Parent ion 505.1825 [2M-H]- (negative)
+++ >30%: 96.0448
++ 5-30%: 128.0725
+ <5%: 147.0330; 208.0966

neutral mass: 253.0950
formula: C12H15NO5
groups: carboxylic acid, amide, furan
smiles: O=C(O)c1ccc(CNC(=O)C2CCCOC2)o1
instrument: Bruker timsTOF Pro 2
collision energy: 60 eV
ccs: 220.3
